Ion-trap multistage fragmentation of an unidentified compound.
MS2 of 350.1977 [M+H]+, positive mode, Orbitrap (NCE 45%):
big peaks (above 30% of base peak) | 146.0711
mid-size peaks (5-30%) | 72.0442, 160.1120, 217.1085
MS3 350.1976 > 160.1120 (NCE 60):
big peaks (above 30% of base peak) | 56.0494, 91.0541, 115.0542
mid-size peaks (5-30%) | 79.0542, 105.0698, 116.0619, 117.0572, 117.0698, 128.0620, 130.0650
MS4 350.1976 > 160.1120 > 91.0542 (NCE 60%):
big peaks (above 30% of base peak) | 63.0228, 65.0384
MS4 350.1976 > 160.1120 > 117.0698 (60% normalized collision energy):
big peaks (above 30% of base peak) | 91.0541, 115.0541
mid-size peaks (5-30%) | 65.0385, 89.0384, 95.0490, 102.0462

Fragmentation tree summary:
C20H24N5O+ -(C9H10N4O)-> C11H14N+ -(C4H7N)-> C7H7+
C20H24N5O+ -(C9H10N4O)-> C11H14N+ -(C2H5N)-> C9H9+
{"formula": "C20H23N5O", "smiles": "Cc1cnc2c(cnn2CC(=O)NCCN2CCc3ccccc3C2)c1"}
